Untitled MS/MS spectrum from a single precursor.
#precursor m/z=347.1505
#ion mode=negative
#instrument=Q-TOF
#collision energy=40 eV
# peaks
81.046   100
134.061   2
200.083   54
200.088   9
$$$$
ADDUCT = [M-H]-
FORMULA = C20H20N4O2
SMILES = Cc1ncc(C(=O)NCCc2cccc(C(N)=O)c2)n1-c1ccccc1
